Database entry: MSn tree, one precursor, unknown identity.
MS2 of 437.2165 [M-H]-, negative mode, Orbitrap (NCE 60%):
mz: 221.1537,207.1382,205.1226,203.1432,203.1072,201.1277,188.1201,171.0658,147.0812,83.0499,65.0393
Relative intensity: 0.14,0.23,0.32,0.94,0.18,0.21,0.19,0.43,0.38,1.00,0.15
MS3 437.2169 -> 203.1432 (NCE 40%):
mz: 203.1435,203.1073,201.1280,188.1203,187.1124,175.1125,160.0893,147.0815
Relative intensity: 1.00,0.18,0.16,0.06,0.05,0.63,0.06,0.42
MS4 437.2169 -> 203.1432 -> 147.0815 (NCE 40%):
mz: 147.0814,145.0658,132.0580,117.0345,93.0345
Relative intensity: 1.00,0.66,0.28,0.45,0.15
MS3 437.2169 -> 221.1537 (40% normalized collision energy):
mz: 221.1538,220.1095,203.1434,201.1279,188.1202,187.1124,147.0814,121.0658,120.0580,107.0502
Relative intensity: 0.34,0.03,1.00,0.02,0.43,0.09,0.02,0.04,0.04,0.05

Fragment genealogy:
C23H33O8- -(C9H14O7)-> C14H19O- -(C4H8)-> C10H11O-
C23H33O8- -(C9H12O6)-> C14H21O2-
formula: C23H34O8
smiles: CC(O)C(O)C=CC=CC(=O)OC1C=C(C(=O)O)C(O)(CO)C2(C)CCCC(C)(C)C12
